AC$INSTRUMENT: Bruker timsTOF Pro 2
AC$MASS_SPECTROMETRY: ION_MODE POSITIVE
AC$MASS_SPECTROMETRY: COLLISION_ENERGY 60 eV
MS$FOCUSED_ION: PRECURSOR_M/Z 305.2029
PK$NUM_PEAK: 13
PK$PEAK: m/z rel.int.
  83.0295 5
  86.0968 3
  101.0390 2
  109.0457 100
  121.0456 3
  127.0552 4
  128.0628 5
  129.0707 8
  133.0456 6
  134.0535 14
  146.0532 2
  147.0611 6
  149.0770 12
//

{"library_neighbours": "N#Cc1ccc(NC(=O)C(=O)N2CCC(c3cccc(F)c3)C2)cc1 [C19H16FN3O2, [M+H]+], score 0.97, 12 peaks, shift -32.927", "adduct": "[M+H]+", "candidate_formulas": "C18H25FN2O (+1.7 ppm), C15H26F2N2O2 (-2.0 ppm), C21H24N2 (+5.5 ppm); 13 CHNOPSFCl formulas within 10 ppm", "formula": "C18H25FN2O", "diagnostic_ions": "109.0457 = fluorobenzyl", "groups": "amide; secondary amine; benzene ring; piperidine; aryl fluoride", "smiles": "CC(NC1CC(c2ccc(F)cc2)C1)C(=O)N1CCCCC1"}
